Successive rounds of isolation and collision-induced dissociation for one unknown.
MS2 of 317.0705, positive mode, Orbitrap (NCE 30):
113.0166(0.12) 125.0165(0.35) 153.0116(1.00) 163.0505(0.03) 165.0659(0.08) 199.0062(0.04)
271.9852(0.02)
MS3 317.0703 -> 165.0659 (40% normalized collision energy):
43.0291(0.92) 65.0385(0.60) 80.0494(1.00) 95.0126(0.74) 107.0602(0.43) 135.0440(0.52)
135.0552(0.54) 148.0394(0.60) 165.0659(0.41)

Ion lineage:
C14H13N4O3S+ -(C6H4N2OS)-> C8H9N2O2+
adduct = [M+H]+
formula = C14H12N4O3S
smiles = O=C(CSc1ncccn1)NN=Cc1ccc2c(c1)OCO2
